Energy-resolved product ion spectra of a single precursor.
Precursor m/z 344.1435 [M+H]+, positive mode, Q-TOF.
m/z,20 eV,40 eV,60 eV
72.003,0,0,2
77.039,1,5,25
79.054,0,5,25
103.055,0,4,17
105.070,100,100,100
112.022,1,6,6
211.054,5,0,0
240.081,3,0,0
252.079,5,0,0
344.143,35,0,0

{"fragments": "105.070 C8H9+, 103.055 C8H7+, 79.054 C6H7+, 77.039 C6H5+", "formula": "C18H21N3O2S", "smiles": "Cc1ccc(CN2CC(C(=O)NCc3nc(C)cs3)CC2=O)cc1"}
